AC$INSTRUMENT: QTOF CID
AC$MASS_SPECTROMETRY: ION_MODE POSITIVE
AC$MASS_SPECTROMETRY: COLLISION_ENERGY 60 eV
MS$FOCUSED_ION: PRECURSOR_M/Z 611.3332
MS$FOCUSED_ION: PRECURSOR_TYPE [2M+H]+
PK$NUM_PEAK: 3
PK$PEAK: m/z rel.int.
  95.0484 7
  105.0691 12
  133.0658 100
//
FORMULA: C17H23NO4
SMILES: Cc1ccc(C)c(C(=O)NCC(C(=O)O)C2CCOCC2)c1
